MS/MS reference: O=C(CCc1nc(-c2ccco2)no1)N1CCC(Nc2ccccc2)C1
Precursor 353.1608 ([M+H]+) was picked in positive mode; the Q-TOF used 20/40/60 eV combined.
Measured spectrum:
ions = {91.054: (16, "C7H7+"), 104.050: (12, "C7H6N+"), 118.065: (70, "C8H8N+"), 124.076: (21, "C7H10NO+"), 131.073: (9, "C9H9N+"), 146.097: (28, "C10H12N+"), 157.076: (10, "C10H9N2+"), 217.098: 45, 245.129: 100, 353.161: (41, "C19H21N4O3+")}
